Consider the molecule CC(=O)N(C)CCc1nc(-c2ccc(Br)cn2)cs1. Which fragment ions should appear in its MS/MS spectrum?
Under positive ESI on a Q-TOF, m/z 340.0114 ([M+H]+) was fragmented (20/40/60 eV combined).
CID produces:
Abundant (>30%): 266.9592 [C10H8BrN2S+]
Less abundant (5-30%): 134.0064 / 135.0142 / 213.9325 / 340.0121 [C13H15BrN3OS+]
Low abundance (<5%): 169.9603 / 254.9593 [C9H8BrN2S+]
